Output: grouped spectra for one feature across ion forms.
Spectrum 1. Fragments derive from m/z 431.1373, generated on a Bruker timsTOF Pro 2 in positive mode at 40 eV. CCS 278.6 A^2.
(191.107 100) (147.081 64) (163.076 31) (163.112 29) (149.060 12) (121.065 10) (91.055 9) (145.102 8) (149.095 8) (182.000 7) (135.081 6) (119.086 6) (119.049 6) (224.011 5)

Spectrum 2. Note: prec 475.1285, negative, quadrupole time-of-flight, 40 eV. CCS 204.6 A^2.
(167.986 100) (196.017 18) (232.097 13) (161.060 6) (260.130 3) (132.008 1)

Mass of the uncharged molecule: 430.1300 from 431.1373 as [M+H]+; 430.1303 from 475.1285 as [M+HCOO]-.
Composition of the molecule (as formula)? C22H23ClN2O5. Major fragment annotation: from the [M+HCOO]- precursor, 260.130 C15H18NO3-; 232.097 C13H14NO3-; 196.017 C9H7ClNO2-; 167.986 C7H3ClNO2-; 161.060 C10H9O2-. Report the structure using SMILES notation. CCOc1cc2c(cc1CNC(=O)CCn1c(=O)oc3cc(Cl)ccc31)OC(C)C2.
